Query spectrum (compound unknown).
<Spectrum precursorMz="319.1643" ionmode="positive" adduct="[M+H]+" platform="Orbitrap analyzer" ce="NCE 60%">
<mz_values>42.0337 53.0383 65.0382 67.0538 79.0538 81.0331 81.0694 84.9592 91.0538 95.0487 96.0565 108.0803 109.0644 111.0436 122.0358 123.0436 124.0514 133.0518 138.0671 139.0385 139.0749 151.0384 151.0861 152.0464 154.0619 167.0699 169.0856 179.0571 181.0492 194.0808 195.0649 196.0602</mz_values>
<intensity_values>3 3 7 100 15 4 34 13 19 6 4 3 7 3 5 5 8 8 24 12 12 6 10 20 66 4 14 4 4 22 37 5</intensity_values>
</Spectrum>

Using [M+H]+, the arithmetic 319.1643 - 1.0073 gives 318.1570 Da for M.
At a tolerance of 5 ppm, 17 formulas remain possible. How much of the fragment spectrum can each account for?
C11H23N6O3P +0.3 ppm, 88%
C10H19FN8O3 +1.9 ppm, 88%
C15H24F2N2OS -2.3 ppm, 86%
C17H22N2O4 -2.9 ppm, 97%
We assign C17H22N2O4, which fits the MS/MS peaks best (-2.9 ppm; RDBE = 8).
Here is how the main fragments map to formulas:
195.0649 C10H11O4+, loss of C7H12N2
194.0808 C10H12NO3+, loss of C7H11NO
154.0619 C8H10O3+, loss of C9H13N2O
152.0464 C8H8O3+, loss of C9H15N2O
138.0671 C8H10O2+, loss of C9H13N2O2
91.0538 C7H7+, loss of C10H16N2O4
81.0694 C6H9+, loss of C11H14N2O4
79.0538 C6H7+, loss of C11H16N2O4
67.0538 C5H7+, loss of C12H16N2O4
Match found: C17H22N2O4 / c1(OC)cc(C(=O)NN=C2CC3CCC2C3)cc(OC)c1OC
